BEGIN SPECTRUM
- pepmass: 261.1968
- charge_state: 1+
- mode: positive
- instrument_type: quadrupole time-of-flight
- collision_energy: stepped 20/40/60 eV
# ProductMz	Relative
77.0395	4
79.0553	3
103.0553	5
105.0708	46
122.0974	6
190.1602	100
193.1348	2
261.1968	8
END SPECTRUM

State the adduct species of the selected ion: [M+H]+. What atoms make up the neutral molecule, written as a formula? C16H24N2O. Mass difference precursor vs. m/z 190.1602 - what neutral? C3H5NO. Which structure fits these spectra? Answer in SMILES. CC(N)C(=O)N(CCc1ccccc1)C1CCCC1.
